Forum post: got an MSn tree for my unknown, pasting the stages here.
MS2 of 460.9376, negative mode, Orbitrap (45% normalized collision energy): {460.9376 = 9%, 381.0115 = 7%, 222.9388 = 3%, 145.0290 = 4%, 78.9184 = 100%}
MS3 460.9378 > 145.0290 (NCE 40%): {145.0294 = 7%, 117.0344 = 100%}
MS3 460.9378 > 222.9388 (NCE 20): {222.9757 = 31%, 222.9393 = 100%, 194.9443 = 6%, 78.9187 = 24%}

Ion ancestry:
C20H15Br2O3- -(C11H10Br2O)-> C9H5O2-
C20H15Br2O3- -(C11H11BrO)-> C9H4BrO2-
adduct	[M-H]-
formula	C20H16Br2O3
name	Histone Acetyltransferase Inhibitor II
smiles	O=C1C(=Cc2ccc(O)c(Br)c2)CCCC1=Cc1ccc(O)c(Br)c1
